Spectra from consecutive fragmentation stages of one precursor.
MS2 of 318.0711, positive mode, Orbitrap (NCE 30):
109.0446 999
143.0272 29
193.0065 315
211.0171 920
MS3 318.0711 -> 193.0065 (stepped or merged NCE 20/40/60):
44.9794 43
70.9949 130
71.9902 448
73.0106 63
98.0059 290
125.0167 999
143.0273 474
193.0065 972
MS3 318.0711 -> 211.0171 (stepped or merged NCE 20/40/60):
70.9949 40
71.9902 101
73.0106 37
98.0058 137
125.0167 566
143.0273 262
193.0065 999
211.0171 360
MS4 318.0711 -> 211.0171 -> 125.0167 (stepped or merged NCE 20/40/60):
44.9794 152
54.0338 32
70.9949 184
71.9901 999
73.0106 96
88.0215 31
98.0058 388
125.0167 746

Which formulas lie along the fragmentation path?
C15H13FN3O2S+ -(C7H8FN)-> C8H5N2O2S+
ADDUCT	[M+H]+
FORMULA	C15H12FN3O2S
SMILES	Cc1cn2c(=O)c(C(=O)NCc3ccc(F)cc3)cnc2s1
